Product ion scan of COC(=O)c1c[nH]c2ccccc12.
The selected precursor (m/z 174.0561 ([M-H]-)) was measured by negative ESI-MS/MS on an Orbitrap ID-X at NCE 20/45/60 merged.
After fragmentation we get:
peaks <- data.frame(peak_mz = c(65.998, 142.030, 159.032, 174.056),
  h = c(12, 20, 10, 100))
